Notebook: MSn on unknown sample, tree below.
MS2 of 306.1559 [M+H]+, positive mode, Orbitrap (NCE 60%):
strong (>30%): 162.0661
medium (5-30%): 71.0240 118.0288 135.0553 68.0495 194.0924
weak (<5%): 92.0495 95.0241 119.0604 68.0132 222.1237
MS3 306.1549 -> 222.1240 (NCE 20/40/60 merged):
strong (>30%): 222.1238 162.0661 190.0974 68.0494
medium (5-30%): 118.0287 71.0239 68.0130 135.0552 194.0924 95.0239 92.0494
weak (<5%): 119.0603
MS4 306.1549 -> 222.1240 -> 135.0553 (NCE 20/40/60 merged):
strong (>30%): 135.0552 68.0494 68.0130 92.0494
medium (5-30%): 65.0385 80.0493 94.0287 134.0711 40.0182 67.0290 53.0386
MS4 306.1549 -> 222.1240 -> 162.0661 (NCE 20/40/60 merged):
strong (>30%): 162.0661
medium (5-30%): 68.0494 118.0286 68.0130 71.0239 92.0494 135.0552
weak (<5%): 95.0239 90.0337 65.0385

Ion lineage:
C14H20N5O3+ -(C3H4N2O)-> C11H16N3O2+ -(C4H9NO)-> C7H7N2O+
C14H20N5O3+ -(C3H4N2O)-> C11H16N3O2+ -(C3H8O)-> C8H8N3O+
Question: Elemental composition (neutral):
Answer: C14H19N5O3
Question: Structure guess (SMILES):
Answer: c1(OCC)cc(N2CC(OC)CC2c2nnc(C)o2)ncn1
